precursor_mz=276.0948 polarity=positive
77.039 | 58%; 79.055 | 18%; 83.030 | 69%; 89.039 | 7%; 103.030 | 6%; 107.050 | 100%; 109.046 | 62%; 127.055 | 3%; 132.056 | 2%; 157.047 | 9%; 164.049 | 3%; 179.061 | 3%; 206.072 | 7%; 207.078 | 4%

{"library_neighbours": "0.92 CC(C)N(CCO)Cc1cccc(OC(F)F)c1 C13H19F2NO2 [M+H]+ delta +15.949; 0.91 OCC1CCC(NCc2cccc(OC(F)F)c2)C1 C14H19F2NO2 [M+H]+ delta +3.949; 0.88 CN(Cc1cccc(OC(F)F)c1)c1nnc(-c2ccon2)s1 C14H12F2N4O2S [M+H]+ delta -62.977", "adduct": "[M+H]+", "candidate_formulas": "C14H11F2N3O (+1.8 ppm), C17H10FN3 (+6.0 ppm), C7H8F3N9 (+7.4 ppm), C8H16ClF2N3O3 (+9.8 ppm); 28 CHNOPSFCl formulas within 10 ppm", "formula": "C14H11F2N3O", "precursor_ion": "C14H12F2N3O+", "smiles": "N#Cc1ccnc(NCc2cccc(OC(F)F)c2)c1", "instrument": "Bruker timsTOF Pro 2", "collision_energy": "60 eV", "ccs": "160.2"}
